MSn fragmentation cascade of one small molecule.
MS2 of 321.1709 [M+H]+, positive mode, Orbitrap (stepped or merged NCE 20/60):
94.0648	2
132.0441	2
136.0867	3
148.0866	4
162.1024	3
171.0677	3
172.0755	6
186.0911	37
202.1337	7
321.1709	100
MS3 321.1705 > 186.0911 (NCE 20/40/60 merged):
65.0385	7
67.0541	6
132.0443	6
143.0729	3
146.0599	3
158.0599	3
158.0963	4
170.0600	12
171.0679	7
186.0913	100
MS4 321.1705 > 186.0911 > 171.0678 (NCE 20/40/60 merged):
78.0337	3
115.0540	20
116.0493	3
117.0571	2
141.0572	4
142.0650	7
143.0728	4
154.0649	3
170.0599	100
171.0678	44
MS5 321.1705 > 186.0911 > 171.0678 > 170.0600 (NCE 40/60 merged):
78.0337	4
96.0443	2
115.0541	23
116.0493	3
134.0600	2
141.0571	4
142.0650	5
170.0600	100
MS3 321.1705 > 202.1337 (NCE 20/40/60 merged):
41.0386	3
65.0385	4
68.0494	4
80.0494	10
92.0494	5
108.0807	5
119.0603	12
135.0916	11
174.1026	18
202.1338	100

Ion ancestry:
C19H21N4O+ -(C7H9N3)-> C12H12NO+ -(CH3)-> C11H9NO+ -(H)-> C11H8NO+
C19H21N4O+ -(C7H5NO)-> C12H16N3+
formula: C19H20N4O
smiles: c1ccc2oc(C3CCCN(c4ccnc(C5CC5)n4)C3)nc2c1
